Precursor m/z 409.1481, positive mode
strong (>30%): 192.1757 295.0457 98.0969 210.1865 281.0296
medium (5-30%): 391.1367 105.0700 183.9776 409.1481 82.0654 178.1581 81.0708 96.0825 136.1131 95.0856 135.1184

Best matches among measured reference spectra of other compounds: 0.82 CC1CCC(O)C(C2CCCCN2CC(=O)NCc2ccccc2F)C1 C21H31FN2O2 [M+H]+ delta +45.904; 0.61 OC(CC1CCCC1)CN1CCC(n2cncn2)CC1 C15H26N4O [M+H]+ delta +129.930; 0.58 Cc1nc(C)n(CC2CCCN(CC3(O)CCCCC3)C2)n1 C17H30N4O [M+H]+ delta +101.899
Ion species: [M+H]+
Molecular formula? C20H29BrN2O2
Main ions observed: 295.0457 C13H16BrN2O+; 281.0296 C12H14BrN2O+; 210.1865 C13H24NO+; 192.1757 C13H22N+; 98.0969 C6H12N+
Any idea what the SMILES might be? CC1CCC(O)C(C2CCCCN2CC(=O)Nc2ccccc2Br)C1
Instrument: Bruker timsTOF Pro 2
CE: 40 eV
Collision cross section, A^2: 192.2
